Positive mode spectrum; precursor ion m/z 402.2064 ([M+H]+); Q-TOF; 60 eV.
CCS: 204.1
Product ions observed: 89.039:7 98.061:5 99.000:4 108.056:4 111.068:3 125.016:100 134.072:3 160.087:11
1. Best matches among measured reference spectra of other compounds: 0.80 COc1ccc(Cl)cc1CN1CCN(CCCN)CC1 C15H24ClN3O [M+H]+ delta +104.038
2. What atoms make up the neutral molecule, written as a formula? C21H28ClN5O
3. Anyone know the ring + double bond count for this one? 10
4. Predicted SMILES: CN(C)CCN(Cc1cccc(Cl)c1)C(=O)C1CCN(c2cnccn2)CC1
